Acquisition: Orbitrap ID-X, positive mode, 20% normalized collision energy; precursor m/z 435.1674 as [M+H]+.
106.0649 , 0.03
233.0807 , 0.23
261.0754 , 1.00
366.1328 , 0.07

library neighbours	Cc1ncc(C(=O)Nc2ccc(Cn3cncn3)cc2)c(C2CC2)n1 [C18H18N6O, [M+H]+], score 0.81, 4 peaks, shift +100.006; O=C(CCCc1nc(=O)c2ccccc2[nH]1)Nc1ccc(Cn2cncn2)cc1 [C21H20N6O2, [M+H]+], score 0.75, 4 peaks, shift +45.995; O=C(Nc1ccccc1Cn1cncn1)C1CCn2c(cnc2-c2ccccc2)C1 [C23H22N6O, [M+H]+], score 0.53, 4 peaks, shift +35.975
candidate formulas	C23H22N4O5 (+2.5 ppm), C28H25ClF2 (-2.7 ppm), C15H27ClN8O3S (-3.3 ppm), C15H32ClN2O8P (+3.8 ppm), C18H34ClF2O3PS (-5.0 ppm); 98 CHNOPSFCl formulas within 5 ppm
formula	C23H22N4O5
precursor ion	C23H23N4O5+
rdbe	15
smiles	COc1cc(OC)c2c(C)c(CC(=O)Nc3ccc(Cn4cncn4)cc3)c(=O)oc2c1
